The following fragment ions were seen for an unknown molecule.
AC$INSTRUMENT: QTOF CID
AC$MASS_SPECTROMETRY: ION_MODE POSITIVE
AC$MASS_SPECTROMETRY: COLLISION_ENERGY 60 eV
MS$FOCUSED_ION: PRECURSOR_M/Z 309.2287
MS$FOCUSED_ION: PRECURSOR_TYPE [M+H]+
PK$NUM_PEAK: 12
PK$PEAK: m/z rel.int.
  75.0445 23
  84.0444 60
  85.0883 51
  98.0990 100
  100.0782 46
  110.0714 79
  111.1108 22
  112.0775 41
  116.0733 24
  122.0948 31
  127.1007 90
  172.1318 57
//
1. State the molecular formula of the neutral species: C16H28N4O2
2. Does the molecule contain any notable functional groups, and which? methoxy; tertiary amine; morpholine
3. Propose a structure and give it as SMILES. COCC1CN(Cc2nnc(C3CCC3)n2C)CC(C)(C)O1
4. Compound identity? 4-[(5-cyclobutyl-4-methyl-4H-1,2,4-triazol-3-yl)methyl]-6-(methoxymethyl)-2,2-dimethylmorpholine
